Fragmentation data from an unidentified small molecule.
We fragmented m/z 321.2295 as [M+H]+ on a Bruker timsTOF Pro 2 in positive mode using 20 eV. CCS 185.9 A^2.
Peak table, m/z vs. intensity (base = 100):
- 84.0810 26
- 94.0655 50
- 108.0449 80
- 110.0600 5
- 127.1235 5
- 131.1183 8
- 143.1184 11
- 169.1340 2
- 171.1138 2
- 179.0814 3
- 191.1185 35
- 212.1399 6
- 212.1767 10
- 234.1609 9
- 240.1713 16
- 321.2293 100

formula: C17H28N4O2
smiles: CC(C)NC(=O)CN(C)C1CCN(C(=O)c2cccn2C)CC1
